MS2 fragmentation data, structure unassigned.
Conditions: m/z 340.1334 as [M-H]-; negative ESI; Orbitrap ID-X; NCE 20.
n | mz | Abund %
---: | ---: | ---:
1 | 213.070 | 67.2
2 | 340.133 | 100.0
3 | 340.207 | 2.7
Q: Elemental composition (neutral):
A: C15H23N3O4S
Q: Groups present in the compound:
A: carboxylic acid; sulfonamide; piperidine; pyrazole
Q: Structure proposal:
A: C1CCC(c2nn(C)cc2S(=O)(=O)N2CCCCC2C(=O)O)C1
